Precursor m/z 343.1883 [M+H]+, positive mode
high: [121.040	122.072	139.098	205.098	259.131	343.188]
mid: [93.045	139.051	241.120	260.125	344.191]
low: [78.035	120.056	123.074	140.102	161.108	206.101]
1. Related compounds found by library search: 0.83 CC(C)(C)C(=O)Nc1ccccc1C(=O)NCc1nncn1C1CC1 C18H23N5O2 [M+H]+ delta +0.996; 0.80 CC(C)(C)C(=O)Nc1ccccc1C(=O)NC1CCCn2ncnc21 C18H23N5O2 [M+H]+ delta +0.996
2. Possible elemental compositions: C17H22N6O2 (+1.8 ppm), C19H28F2OS (-5.5 ppm), C16H29F3O2S (-8.8 ppm); 46 CHNOPSFCl formulas within 10 ppm
3. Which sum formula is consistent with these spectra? C17H22N6O2
4. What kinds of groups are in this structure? amide; pyridine
5. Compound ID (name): 4-(2,2-dimethylpropanamido)-N-{5H,6H,7H,8H-[1,2,4]triazolo[1,5-a]pyridin-8-yl}pyridine-3-carboxamide
6. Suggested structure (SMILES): CC(C)(C)C(=O)Nc1ccncc1C(=O)NC1CCCn2ncnc21
7. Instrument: Bruker timsTOF Pro 2
8. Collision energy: 20/40/60 eV combined
9. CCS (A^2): 190.0
